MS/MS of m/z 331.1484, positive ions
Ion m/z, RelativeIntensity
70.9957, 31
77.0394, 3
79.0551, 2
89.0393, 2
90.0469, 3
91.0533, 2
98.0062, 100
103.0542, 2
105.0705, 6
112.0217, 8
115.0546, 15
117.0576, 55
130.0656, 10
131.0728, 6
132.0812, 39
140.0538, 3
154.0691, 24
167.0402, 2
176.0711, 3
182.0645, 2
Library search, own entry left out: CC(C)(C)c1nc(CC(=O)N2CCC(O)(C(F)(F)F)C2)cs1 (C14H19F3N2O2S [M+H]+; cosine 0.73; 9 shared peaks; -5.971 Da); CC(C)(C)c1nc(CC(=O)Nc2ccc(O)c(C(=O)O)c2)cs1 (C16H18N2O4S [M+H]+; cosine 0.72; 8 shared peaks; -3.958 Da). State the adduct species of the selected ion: [M+H]+. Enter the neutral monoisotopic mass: 330.1402. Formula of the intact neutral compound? C18H22N2O2S. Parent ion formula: C18H23N2O2S+. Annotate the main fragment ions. 132.0812 C9H10N+; 117.0576 C8H7N+; 98.0062 C4H4NS+. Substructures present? amide, alcohol, benzene ring, thiazole. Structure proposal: CC(C)(C)c1nc(CC(=O)N2CC(CO)c3ccccc32)cs1. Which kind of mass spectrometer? Bruker timsTOF Pro 2. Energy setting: 60 eV. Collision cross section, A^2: 182.6.
